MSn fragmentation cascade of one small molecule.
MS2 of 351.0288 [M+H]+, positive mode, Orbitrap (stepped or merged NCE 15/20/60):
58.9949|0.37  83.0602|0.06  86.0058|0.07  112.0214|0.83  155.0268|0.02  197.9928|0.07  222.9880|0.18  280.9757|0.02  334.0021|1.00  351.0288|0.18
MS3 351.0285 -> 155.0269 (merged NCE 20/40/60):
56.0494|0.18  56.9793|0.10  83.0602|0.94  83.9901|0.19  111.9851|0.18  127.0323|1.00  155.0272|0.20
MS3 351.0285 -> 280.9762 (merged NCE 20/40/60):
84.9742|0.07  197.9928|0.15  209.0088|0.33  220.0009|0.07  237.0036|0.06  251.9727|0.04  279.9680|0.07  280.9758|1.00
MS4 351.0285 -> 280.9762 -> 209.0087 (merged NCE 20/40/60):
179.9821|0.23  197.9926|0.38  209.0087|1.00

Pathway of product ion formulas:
C12H11ClF3N4OS+ -(C6H4ClF3N2)-> C6H7N2OS+
- Anyone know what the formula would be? C12H10ClF3N4OS
- Proposed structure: CC(N)c1ncc(C(=O)Nc2cc(C(F)(F)F)c(Cl)cn2)s1
